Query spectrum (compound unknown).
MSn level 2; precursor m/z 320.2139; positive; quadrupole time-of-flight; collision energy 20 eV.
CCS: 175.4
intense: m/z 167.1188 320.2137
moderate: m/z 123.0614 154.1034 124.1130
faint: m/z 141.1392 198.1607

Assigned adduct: [M+H]+. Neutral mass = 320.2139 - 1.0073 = 319.2066 Da.
Elemental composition C18H26FN3O (+2.0 ppm, RDBE 7), picked from 13 formulas within 10 ppm.
Fragment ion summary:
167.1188 C9H15N2O+, loss of C9H12FN
154.1034 C9H13FN+, loss of C9H14N2O
124.1130 C8H14N+, loss of C10H13FN2O
123.0614 C8H8F+, loss of C10H19N3O
The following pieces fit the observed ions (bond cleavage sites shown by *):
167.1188 *C(=O)NC1CCN(CC=C)CC1
154.1034 *N(C)C(C)c1ccccc1F
124.1130 *C1CCN(CC=C)CC1
123.0614 *C(C)c1ccccc1F
Final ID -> O=C(NC1CCN(CC=C)CC1)N(C)C(C)c1ccccc1F | C18H26FN3O
Stereochemistry: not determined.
